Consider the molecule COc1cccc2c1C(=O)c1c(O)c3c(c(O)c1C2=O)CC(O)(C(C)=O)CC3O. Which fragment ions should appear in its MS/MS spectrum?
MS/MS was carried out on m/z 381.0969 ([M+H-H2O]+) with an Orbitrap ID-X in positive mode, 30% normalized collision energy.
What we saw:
**tall (above 30% of base peak)** 321.0757 [C19H13O5+]
**medium (5-30%)** 363.0859 [C21H15O6+]	348.0625 [C20H12O6+]	306.0528 [C18H10O5+]	234.0476	233.0442 [C12H9O5+]
